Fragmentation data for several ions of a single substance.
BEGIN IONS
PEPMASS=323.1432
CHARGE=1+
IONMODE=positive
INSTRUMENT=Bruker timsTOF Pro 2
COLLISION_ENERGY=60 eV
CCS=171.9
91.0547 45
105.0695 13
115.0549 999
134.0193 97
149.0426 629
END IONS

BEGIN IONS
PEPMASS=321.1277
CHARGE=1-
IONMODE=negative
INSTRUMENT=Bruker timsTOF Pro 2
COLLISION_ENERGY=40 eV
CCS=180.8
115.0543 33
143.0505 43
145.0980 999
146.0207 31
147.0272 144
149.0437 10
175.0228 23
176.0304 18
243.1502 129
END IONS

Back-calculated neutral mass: 322.1359 from 323.1432 as [M+H]+; 322.1350 from 321.1277 as [M-H]-.
Molecular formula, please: C16H22N2O3S
Major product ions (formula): from the [M-H]- precursor, 243.1502 C15H19N2O-; 147.0272 C9H7S-; 145.0980 C6H13N2O2-; 143.0505 C10H7O-; 115.0543 C9H7-
Candidate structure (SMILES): C1Cc2ccccc2C(C(=O)N(CCN(C)C)CC(=O)O)S1
Identity: 2-[1-(3,4-dihydro-1H-2-benzothiopyran-1-yl)-N-[2-(dimethylamino)ethyl]formamido]acetic acid
